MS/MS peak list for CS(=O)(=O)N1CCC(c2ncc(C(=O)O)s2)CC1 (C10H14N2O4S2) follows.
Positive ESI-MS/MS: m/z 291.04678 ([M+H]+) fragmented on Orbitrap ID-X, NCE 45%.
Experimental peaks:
mz: [44.04958,57.05735,68.04949,82.06514,83.07297,129.99585,143.00375,151.03253,156.01146,165.04831,166.05618,168.01167,169.01947,170.02733,183.03516,194.05101,196.04282,197.03819,212.06168,291.04736]
intensity: [5,19,12,60,100,21,12,6,49,16,21,4,24,41,12,6,7,7,8,9]
